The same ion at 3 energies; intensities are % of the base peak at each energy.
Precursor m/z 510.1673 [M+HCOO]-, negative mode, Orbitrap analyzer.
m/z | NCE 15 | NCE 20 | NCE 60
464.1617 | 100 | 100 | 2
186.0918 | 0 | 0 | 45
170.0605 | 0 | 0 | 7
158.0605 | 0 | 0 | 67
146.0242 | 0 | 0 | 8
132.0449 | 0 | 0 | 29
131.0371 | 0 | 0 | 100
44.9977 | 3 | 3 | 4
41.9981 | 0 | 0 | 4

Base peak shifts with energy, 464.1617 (C28H22N3O4-) first, then 131.0371 (C8H5NO-) at the top of the ramp.
Predicted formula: C28H23N3O4
Structure, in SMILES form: C1(C2C(=O)Nc3ccccc32)CCN(C(=O)c2cccc(N3C(=O)c4ccccc4C3=O)c2)CC1
